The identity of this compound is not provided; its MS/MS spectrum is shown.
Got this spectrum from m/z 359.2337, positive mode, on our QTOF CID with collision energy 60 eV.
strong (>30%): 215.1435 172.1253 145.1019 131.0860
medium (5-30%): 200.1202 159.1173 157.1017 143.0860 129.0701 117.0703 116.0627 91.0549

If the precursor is [M+H]+, then M = 359.2337 - 1.0073 = 358.2264 Da.
Elemental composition C21H30N2O3 (+2.2 ppm, RDBE 8), picked from 29 formulas within 10 ppm.
How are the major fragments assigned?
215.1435 C15H19O+, loss of C6H12N2O2
200.1202 C14H16O+, loss of C7H15N2O2
172.1253 C13H16+, loss of C8H15N2O3
157.1017 C12H13+, loss of C9H18N2O3
145.1019 C11H13+, loss of C10H18N2O3
143.0860 C11H11+, loss of C10H20N2O3
131.0860 C10H11+, loss of C11H20N2O3
129.0701 C10H9+, loss of C11H22N2O3
116.0627 C9H8+, loss of C12H23N2O3
Solution: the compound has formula C21H30N2O3 and SMILES CC1(C)CCC(C)(C)c2cc(C(=O)N3CCOCC3CC(N)=O)ccc21.
